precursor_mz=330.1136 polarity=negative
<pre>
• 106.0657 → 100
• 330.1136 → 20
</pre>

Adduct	[M-H]-
Neutral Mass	331.1208
Formula	C21H17NO3
Rdbe	14
Smiles	CN(C(=O)c1ccccc1-c1ccccc1C(=O)O)c1ccccc1
Instrument	Orbitrap ID-X
Collision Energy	20% (normalized)
